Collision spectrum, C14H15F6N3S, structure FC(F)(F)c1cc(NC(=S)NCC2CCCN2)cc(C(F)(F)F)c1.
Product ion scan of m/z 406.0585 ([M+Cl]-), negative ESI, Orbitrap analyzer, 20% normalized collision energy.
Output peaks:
228.0255|9(C8H4F6N-) 336.0944|30 338.0607|6 370.0821|100(C14H14F6N3S-)
